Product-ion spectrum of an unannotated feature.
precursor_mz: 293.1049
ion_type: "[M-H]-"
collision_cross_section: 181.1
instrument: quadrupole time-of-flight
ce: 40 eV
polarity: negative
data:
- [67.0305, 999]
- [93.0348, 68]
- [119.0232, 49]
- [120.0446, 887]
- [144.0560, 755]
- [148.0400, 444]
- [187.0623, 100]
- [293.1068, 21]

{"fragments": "187.0623 C9H7N4O-, 148.0400 C8H6NO2-, 144.0560 C8H6N3-, 120.0446 C7H6NO-, 67.0305 C3H3N2-", "formula": "C16H14N4O2", "smiles": "C(=O)(NCc1cccc(O)c1)c1ccc(-n2cccn2)nc1"}
